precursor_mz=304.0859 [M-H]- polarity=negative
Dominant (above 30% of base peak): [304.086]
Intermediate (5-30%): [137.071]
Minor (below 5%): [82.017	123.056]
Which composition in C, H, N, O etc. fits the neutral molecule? C15H16ClN3O2. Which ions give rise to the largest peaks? 137.071 C7H9N2O-; 123.056 C6H7N2O-. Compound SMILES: n1(CC(=O)Nc2ccc(C)c(Cl)c2)cnc(C)c(C)c1=O. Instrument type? Orbitrap ID-X. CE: NCE 20%.
